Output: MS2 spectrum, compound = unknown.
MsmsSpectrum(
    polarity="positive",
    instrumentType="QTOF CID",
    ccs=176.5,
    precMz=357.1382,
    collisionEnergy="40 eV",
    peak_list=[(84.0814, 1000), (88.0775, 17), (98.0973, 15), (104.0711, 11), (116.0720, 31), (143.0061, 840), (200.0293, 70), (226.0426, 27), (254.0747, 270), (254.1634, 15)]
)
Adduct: [M+H]+
Neutral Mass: 356.1303
Precursor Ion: C17H23ClFN2O3+
Fragments: 254.0747 C13H14ClFNO+, 143.0061 C7H5ClF+, 84.0814 C5H10N+
Diagnostic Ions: 84.0814 = tetrahydropyridinium (piperidine type)
Formula: C17H22ClFN2O3
Rdbe: 7
Groups: carboxylic acid; amide; tertiary amine; benzene ring; piperidine; aryl fluoride; aryl chloride
Smiles: CCN(CC(=O)O)C1CCN(C(=O)Cc2ccc(F)cc2Cl)CC1
